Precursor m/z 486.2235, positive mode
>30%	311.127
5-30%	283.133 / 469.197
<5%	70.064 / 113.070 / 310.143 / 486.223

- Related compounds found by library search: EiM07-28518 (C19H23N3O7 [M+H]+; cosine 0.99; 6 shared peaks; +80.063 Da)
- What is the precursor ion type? [M+H]+
- What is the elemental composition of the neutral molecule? C25H31N3O7
- Label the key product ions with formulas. 469.197 C25H29N2O7+, 311.127 C19H19O4+, 283.133 C18H19O3+
- In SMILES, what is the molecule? Cc1c(CC(=O)NC(CCCNC(N)=O)C(=O)O)c(=O)oc2c(C)c3occ(C(C)(C)C)c3cc12
- Structure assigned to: EiM07-29236
- MS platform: Orbitrap ID-X
- CE: NCE 20
